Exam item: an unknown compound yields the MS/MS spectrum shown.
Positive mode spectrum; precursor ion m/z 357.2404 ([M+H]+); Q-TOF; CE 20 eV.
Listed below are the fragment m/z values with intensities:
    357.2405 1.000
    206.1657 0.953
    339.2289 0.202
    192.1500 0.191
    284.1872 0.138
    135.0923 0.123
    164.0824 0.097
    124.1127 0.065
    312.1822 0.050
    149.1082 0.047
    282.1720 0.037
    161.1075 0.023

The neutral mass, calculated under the [M+H]+ assumption, is 357.2404 - 1.0073 = 356.2331 Da.
27 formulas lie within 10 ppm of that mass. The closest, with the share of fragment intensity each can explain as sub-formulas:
C19H28N6O +1.9 ppm, 100%
C17H33N4O2P -2.8 ppm, 100%
C18H33ClN4O -3.3 ppm, 94%
C18H32N2O5 +5.6 ppm, 99%
C19H33FN2OS +9.4 ppm, 95%
C19H28N6O and C17H33N4O2P explain the fragments about equally well. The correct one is C19H28N6O (+1.9 ppm, RDBE 9).
The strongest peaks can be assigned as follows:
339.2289 C19H27N6+, loss of water (H2O)
312.1822 C17H22N5O+, loss of dimethylamine or ethylamine (C2H7N)
284.1872 C16H22N5+, loss of C3H7NO
206.1657 C12H20N3+, loss of C7H9N3O
192.1500 C11H18N3+, loss of C8H11N3O
164.0824 C8H10N3O+, loss of C11H19N3
149.1082 C9H13N2+, loss of C10H16N4O
135.0923 C8H11N2+, loss of C11H18N4O
124.1127 C8H14N+, loss of C11H15N5O
The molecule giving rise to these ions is C1CCC(CN(C)C(=O)c2cnc(C)cn2)C(c2cnn(C)c2)N1CC (C19H28N6O).
